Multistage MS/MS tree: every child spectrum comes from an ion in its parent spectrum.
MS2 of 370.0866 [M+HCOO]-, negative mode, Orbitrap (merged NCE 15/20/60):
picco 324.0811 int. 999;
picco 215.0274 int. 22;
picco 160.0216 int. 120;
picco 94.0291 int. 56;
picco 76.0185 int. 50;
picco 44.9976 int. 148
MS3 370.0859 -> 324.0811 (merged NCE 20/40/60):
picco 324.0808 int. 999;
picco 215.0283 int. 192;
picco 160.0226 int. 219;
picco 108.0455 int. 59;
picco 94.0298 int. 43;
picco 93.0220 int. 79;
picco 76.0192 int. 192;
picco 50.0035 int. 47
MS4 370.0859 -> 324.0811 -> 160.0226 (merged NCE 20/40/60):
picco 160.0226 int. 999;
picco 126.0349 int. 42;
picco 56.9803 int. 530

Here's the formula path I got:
C18H16N3O4S- -(CH2O2)-> C17H14N3O2S- -(C8H8N2O2)-> C9H6NS-
Formula: C17H15N3O2S
Smiles: COc1ccc(C(=O)NCc2ccnc(-c3cccs3)c2)cn1
